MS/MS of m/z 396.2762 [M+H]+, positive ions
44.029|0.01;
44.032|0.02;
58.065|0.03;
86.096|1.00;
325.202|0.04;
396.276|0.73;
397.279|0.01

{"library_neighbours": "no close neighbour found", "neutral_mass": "395.2685", "formula": "C23H33N5O", "diagnostic_ions": "58.065 = dimethyliminium", "smiles": "C(CCN(C)C)n1c(C)nc2cc(NC(=O)C(CC(C)C)n3cccc3)ccc21", "instrument": "Orbitrap ID-X", "collision_energy": "NCE 20"}
